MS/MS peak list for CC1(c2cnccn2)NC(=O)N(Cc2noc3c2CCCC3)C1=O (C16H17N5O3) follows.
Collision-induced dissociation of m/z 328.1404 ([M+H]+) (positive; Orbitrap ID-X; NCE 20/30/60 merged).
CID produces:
(80.0367 : 10)|(81.0696 : 9)|(91.0540 : 9)|(105.0445 : 45)|(106.0398 : 15)|(107.0602 : 20)|(122.0712 : 14)|(123.0552 : 18)|(136.0756 : 21)|(148.0505 : 65)|(149.0583 : 69)|(150.0661 : 24)|(162.0661 : 58)|(179.0815 : 21)|(205.0719 : 50)|(328.1400 : 100)
